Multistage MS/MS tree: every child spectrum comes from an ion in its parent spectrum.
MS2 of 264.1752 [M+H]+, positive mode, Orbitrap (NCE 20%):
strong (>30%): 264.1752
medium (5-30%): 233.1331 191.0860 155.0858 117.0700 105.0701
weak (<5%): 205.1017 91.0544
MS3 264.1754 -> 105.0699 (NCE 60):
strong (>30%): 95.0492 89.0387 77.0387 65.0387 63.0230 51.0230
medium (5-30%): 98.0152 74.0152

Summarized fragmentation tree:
C19H22N+ -(C11H13N)-> C8H9+
formula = C19H21N
class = Benzenoids > Dibenzocycloheptenes
smiles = CNCCCC1c2ccccc2C=Cc2ccccc21
name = protriptyline
